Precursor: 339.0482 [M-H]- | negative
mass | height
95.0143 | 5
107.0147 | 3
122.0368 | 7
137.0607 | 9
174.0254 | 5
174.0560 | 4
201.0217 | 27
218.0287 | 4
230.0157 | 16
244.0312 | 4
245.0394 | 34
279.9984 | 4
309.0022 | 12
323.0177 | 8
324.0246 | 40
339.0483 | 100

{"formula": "C14H16N2O4S2", "neutral_losses": "CH3 (a methyl radical) to 324.0246", "smiles": "COc1ccc(S(=O)(=O)Nc2ccc(SC)nc2)cc1OC", "instrument": "Bruker timsTOF Pro 2", "collision_energy": "20/40/60 eV combined", "ccs": "179.7"}
